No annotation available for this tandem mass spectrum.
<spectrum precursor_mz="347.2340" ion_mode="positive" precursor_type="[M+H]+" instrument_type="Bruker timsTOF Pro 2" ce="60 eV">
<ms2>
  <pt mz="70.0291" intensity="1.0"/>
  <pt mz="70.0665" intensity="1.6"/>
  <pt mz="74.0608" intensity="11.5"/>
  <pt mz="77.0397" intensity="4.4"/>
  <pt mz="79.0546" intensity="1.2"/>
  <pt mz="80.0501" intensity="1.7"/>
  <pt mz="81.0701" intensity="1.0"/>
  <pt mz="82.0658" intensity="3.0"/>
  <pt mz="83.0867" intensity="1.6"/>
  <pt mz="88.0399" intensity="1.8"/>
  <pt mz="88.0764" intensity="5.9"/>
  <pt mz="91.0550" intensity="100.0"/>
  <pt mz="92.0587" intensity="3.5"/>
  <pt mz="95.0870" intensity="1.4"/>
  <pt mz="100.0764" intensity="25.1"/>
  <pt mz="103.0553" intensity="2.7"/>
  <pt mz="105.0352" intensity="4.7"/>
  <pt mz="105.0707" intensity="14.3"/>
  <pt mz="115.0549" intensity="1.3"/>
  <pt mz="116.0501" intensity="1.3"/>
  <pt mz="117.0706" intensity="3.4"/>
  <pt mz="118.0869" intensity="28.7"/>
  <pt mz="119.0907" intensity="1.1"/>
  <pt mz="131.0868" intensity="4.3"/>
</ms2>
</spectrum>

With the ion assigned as [M+H]+, the free molecule has mass 347.2340 - 1.0073 = 346.2267.
Within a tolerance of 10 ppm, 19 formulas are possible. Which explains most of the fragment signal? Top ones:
C13H30N8OS +1.1 ppm, 77%
C20H30N2O3 +3.1 ppm, 100%
C14H31N6O2P +6.1 ppm, 92%
C13H27FN8O2 +7.6 ppm, 94%
Highest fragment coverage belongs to C20H30N2O3, which deviates by +3.1 ppm and has RDBE 7.
Fragment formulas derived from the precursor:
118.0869 C5H12NO2+, loss of C15H19NO
105.0707 C8H9+, loss of C12H22N2O3
100.0764 C5H10NO+, loss of C15H21NO2; methylene-morpholinium
91.0550 C7H7+, loss of C13H24N2O3
74.0608 C3H8NO+, loss of C17H23NO2
For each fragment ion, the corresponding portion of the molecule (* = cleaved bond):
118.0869 *N1CCOC(CO)C1
100.0764 *CC1CN(*)CCO1
Our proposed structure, O=C(NCC1(c2ccccc2)CCCCCC1)N1CCOC(CO)C1, matches the formula C20H30N2O3.
